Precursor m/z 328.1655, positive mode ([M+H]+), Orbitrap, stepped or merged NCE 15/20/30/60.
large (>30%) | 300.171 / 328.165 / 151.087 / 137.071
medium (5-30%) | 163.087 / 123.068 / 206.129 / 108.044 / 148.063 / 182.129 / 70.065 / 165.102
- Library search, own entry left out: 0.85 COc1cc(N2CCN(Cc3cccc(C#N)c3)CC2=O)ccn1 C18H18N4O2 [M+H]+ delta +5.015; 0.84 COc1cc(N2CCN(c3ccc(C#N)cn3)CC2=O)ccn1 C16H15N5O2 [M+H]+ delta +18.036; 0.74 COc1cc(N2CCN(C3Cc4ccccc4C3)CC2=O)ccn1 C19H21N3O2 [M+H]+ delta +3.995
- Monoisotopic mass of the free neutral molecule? 327.1583
- Top-ranked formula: C18H21N3O3
- Annotated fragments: 300.171 C17H22N3O2+; 206.129 C11H16N3O+; 182.129 C9H16N3O+; 163.087 C9H11N2O+; 151.087 C8H11N2O+; 148.063 C8H8N2O+; 137.071 C7H9N2O+; 108.044 C6H6NO+
- Neutral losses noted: CO (carbon monoxide) to 300.171
- Top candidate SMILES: COc1cc(N2CCN(CCOc3ccccc3)CC2=O)ccn1
